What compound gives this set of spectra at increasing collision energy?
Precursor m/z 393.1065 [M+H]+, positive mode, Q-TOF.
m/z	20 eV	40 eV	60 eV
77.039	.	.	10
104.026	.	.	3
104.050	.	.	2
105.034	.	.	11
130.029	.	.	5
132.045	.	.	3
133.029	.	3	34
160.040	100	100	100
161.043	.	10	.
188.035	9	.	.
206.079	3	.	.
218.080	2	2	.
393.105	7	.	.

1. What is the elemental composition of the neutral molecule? C19H15F3N2O4
2. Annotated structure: COc1ccccc1N(CC(F)(F)F)C(=O)CN1C(=O)c2ccccc2C1=O
